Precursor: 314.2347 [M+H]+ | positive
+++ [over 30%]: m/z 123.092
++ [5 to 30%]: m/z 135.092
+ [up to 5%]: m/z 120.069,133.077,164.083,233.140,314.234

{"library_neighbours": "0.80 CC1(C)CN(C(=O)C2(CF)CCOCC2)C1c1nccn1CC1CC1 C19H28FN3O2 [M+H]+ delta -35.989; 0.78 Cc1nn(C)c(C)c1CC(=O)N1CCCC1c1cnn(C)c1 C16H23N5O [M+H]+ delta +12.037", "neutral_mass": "313.2266", "formula": "C18H27N5", "precursor_ion": "C18H28N5+", "fragments": "135.092 C8H11N2+, 123.092 C7H11N2+", "smiles": "Cc1cccc(NCC2CCN(Cc3c(C)nn(C)c3C)C2)n1", "instrument": "Bruker timsTOF Pro 2", "collision_energy": "stepped 20/40/60 eV", "ccs": "173.4"}
